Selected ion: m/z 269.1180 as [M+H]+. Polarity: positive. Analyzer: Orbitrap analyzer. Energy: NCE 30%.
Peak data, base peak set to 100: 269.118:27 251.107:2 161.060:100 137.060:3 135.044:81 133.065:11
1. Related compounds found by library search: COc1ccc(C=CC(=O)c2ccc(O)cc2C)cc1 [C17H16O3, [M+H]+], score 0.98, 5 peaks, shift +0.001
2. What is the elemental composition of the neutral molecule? C17H16O3
3. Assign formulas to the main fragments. 161.060 C10H9O2+; 137.060 C8H9O2+; 135.044 C8H7O2+; 133.065 C9H9O+
4. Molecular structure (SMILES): COc1ccc(C=CC(=O)c2ccc(OC)cc2)cc1
5. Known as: 4,4'-Dimethoxychalcone
